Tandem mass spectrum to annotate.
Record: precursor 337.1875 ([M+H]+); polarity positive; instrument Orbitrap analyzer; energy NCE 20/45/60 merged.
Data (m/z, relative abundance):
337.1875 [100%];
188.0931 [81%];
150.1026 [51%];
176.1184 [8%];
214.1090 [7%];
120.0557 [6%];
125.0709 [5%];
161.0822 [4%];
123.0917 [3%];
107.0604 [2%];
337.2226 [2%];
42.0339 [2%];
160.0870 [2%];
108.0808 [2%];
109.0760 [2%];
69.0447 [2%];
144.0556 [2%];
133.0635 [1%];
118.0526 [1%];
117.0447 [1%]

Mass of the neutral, [M+H]+ basis: 337.1875 - 1.0073 = 336.1802 Da
14 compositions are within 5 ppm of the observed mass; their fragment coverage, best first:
C17H20N8 -2.6 ppm, 97%
C16H24N4O4 +1.4 ppm, 51%
C10H25N8O3P +4.5 ppm, 43%
C14H26F2N4OS +2.0 ppm, 37%
Discriminating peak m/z 188.0931: C17H20N8 explains as C9H10N5+; C16H24N4O4 has no candidate.
Going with C17H20N8 here - most fragments fit it, -2.6 ppm off, RDBE 12.
Taking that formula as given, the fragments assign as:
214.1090 C11H12N5+, loss of C6H9N3
188.0931 C9H10N5+, loss of C8H11N3
176.1184 C10H14N3+, loss of C7H7N5
150.1026 C8H12N3+, loss of C9H9N5
120.0557 C6H6N3+, loss of C11H15N5
These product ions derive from Cc1cc(C)nc(N2CCN(c3ccc(-n4cccn4)nn3)CC2)n1, molecular formula C17H20N8.
